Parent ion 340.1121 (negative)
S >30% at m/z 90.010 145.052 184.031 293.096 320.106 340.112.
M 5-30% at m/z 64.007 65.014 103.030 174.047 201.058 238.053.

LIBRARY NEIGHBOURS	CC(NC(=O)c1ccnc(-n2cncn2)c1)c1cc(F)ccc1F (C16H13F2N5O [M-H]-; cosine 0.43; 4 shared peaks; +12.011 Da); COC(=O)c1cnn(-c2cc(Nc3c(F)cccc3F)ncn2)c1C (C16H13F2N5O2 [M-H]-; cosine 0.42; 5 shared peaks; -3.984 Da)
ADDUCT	[M-H]-
NEUTRAL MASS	341.1200
FORMULA	C16H13F2N7
SMILES	CCc1nn(-c2cc(Nc3c(F)cccc3F)ncn2)c(N)c1C#N
INSTRUMENT	Orbitrap ID-X, MSn scans merged into one pseudo-MS2
COLLISION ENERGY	merged NCE 20/30/40/60
